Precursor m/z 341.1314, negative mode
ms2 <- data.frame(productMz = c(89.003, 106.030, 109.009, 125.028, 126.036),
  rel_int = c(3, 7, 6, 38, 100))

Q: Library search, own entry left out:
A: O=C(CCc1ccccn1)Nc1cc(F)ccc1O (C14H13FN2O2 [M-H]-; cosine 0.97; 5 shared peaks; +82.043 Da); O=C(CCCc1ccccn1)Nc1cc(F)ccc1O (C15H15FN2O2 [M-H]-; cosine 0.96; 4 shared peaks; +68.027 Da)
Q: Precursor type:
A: [M-H]-
Q: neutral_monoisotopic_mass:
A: 342.1380
Q: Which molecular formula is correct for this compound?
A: C19H19FN2O3
Q: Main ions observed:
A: 126.036 C6H5FNO-; 125.028 C6H4FNO-; 109.009 C6H2FO-; 106.030 C6H4NO-; 89.003 C6HO-
Q: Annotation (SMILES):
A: CC(=O)N1CC(CCC(=O)Nc2cc(F)ccc2O)c2ccccc21
Q: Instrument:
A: Bruker timsTOF Pro 2
Q: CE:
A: 60 eV
Q: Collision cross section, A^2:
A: 178.1
